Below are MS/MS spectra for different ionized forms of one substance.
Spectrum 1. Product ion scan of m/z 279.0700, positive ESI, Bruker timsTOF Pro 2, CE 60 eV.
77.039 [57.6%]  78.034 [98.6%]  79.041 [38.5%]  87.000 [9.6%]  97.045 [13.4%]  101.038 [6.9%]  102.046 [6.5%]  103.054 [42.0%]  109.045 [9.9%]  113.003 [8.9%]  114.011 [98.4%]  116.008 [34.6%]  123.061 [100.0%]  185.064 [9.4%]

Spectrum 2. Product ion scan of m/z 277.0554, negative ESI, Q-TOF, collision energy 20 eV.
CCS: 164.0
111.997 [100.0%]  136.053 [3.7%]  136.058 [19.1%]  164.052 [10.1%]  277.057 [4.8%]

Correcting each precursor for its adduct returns 278.0627 from 279.0700 as [M+H]+, 278.0627 from 277.0554 as [M-H]-.
{"formula": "C14H12ClFN2O", "fragments": "from the [M-H]- precursor, 164.052 C9H7FNO-, 136.058 C8H7FN-", "smiles": "Cc1cc(CNC(=O)c2ccncc2Cl)ccc1F", "name": "3-chloro-N-[(4-fluoro-3-methylphenyl)methyl]pyridine-4-carboxamide"}
